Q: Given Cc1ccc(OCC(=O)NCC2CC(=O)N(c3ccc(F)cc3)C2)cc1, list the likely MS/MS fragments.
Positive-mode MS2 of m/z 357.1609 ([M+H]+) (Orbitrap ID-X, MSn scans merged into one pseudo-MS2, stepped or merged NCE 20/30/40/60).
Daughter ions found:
strong (>30%): 91.054 [C7H7+] 121.064 [C8H9O+] 357.161 [C20H22FN2O3+]
medium (5-30%): 65.038 [C5H5+] 93.070 [C7H9+] 138.055 [C7H8NO2+] 192.082 [C11H11FNO+] 339.150 [C20H20FN2O2+]
